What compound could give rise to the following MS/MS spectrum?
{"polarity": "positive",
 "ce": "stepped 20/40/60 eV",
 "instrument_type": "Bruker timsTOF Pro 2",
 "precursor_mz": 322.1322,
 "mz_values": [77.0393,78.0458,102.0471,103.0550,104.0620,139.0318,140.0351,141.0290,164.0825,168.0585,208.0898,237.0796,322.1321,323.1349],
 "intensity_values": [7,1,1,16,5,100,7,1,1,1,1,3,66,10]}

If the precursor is [M+H]+, then M = 322.1322 - 1.0073 = 321.1249 Da.
45 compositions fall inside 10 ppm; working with C16H20ClN3O2 (+1.6 ppm; RDBE 8).
Interpretation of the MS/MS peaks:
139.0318 C8H8Cl+, loss of C8H13N3O2
103.0550 C8H7+, loss of C8H14ClN3O2
77.0393 C6H5+, loss of C10H16ClN3O2; phenyl
Observed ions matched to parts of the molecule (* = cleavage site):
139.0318 *Cc1c(C)cccc1Cl
103.0550 *Cc1c(*)cccc1C
Output: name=(3R,4R)-1-[(2-chloro-6-methylphenyl)methyl]-4-[(1-methyl-1H-pyrazol-4-yl)oxy]pyrrolidin-3-ol; formula=C16H20ClN3O2; smiles=Cc1cccc(Cl)c1CN1CC(O)C(Oc2cnn(C)c2)C1
